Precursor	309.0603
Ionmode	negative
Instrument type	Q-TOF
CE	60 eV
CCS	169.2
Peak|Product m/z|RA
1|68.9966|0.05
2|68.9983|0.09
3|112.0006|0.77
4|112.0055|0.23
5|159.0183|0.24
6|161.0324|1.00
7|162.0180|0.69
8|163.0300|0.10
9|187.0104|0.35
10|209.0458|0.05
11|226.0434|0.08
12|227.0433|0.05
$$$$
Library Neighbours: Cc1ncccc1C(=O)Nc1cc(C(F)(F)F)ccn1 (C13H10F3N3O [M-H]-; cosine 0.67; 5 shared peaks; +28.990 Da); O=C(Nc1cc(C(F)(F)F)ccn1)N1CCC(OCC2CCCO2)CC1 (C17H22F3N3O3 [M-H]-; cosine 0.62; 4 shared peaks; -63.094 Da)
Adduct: [M-H]-
Candidate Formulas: C11H6N10O2 (+0.2 ppm), C13H9F3N4O2 (-0.6 ppm), C14H14O8 (-4.2 ppm), C17H17Cl2F (-5.0 ppm), C10H18N2O5S2 (+6.0 ppm); 66 CHNOPSFCl formulas within 10 ppm
Formula: C13H9F3N4O2
Precursor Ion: C13H8F3N4O2-
Fragments: 161.0324 C6H4F3N2-, 159.0183 C6H2F3N2-, 68.9966 CF3-
Smiles: NC(=O)c1ccc(C(=O)Nc2cc(C(F)(F)F)ccn2)nc1
